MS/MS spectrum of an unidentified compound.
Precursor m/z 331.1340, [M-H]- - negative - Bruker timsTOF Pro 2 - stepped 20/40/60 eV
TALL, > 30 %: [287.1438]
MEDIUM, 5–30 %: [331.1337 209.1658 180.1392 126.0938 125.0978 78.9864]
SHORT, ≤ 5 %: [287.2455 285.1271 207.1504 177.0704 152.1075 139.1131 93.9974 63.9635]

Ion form [M-H]-; neutral M computed as 331.1340 + 1.0073 = 332.1413.
Of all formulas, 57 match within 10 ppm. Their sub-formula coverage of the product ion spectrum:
C13H22FN4O3P -0.2 ppm, 97%
C14H24N2O5S +2.1 ppm, 99%
C12H21FN6O2S -5.4 ppm, 99%
Tie-break: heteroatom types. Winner C14H24N2O5S (+2.1 ppm, RDBE 4); runner-up C12H21FN6O2S needs more element kinds.
Annotated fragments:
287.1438 C13H23N2O3S-, loss of carbon dioxide (CO2)
209.1658 C12H21N2O-, loss of C2H2O4S
180.1392 C11H18NO-, loss of C3H5NO4S
126.0938 C7H12NO-, loss of C7H11NO4S
93.9974 CH4NO2S-, loss of C13H19NO3
78.9864 CH3O2S-, loss of C13H20N2O3
63.9635 O2S-, loss of C14H23N2O3
The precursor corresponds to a C14H24N2O5S species with structure CS(=O)(=O)N1CCC(NC(=O)C2(C(=O)O)CCCCC2)CC1.
